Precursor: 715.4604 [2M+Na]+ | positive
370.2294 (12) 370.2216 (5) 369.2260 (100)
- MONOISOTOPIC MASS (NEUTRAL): 346.2369
- Elemental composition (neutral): C19H30N4O2
- Precursor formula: C38H60N8NaO4+
- MS2 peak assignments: 369.2260 C19H30N4NaO2+
- Instrument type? Bruker timsTOF Pro 2
- Which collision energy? 60 eV
- Collision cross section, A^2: 275.6
